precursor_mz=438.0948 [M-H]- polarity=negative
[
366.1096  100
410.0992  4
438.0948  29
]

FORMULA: C24H16F3NO4
FRAGMENTS: 410.0992 C23H15F3NO3-, 366.1096 C22H15F3NO-
NEUTRAL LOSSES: CO (carbon monoxide) to 410.0992
SMILES: O=C(O)C(=O)c1cn(Cc2ccccc2)c2ccc(-c3ccc(OC(F)(F)F)cc3)cc12
NAME: Tiplaxtinin
INSTRUMENT: Orbitrap ID-X
COLLISION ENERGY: NCE 20%
